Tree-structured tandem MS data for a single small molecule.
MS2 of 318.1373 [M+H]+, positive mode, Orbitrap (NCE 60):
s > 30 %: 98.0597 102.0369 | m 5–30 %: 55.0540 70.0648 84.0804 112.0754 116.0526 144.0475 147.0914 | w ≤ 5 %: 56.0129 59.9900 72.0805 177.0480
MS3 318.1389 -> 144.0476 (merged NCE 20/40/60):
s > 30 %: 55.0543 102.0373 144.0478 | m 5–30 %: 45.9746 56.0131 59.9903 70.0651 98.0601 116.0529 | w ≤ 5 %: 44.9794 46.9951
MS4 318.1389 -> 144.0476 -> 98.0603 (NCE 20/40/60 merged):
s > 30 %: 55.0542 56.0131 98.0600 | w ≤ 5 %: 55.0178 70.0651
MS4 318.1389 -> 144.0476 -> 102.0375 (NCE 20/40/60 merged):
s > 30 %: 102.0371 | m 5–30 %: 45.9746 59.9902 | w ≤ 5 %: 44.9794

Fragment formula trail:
C15H20N5OS+ -(C9H10N4)-> C6H10NOS+ -(CH2S)-> C5H8NO+
C15H20N5OS+ -(C9H10N4)-> C6H10NOS+ -(C2H2O)-> C4H8NS+
State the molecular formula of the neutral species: C15H19N5OS. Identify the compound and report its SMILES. Cc1ccc(-n2nnnc2SCC(=O)N2CCCC2)cc1C.
